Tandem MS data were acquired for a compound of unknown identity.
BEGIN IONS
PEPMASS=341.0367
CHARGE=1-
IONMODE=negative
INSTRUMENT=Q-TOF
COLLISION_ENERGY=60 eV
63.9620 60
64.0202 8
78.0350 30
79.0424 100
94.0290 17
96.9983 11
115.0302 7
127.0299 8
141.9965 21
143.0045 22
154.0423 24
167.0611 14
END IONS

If [M-H]- is correct, the neutral compound is 341.0367 + 1.0073 = 342.0440 Da.
129 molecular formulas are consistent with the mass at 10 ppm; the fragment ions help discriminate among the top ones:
C13H15N2O5PS +0.1 ppm, 100%
C14H15ClN2O4S -0.4 ppm, 100%
C12H11FN4O5S +1.6 ppm, 100%
C9H12F2N4O6S -1.7 ppm, 98%
C10H13F3N4O2S2 +2.3 ppm, 98%
Fragment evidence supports C14H15ClN2O4S and C13H15N2O5PS equally; accepted formula C14H15ClN2O4S at -0.4 ppm with RDBE 8.
Proposed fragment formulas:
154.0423 C8H9ClN-, loss of C6H5NO4S
141.9965 C5H4NO2S-, loss of C9H10ClNO2
94.0290 C5H4NO-, loss of C9H10ClNO3S
79.0424 C5H5N-, loss of C9H9ClNO4S
78.0350 C5H4N-, loss of C9H10ClNO4S
64.0202 C4H2N-, loss of C10H12ClNO4S
63.9620 O2S-, loss of C14H14ClN2O2
Substructure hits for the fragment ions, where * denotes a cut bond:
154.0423 *N(CC)c1ccccc1Cl
141.9965 *c1cc(S(*)(=O)=O)cn1C
79.0424 *c1cc(*)n(C)c1
78.0350 *c1cc(*)n(C)c1
So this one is 4-[(2-chlorophenyl)(ethyl)sulfamoyl]-1-methyl-1H-pyrrole-2-carboxylic acid, C14H15ClN2O4S, with SMILES CCN(c1ccccc1Cl)S(=O)(=O)c1cc(C(=O)O)n(C)c1.
